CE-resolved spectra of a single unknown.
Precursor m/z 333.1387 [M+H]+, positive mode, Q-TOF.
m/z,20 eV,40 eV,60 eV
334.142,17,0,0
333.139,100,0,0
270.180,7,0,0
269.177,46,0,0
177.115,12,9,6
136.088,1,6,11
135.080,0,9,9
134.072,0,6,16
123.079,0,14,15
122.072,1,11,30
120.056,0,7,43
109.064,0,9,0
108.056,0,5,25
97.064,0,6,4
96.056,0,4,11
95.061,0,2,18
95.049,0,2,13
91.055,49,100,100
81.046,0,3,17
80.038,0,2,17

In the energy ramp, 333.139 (C16H21N4O2S+) starts as the base peak and 91.055 (C7H7+) ends as it.
formula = C16H20N4O2S
smiles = c1cccc(CS(=O)(=O)N2CCN(c3cnccn3)C(C)C2)c1
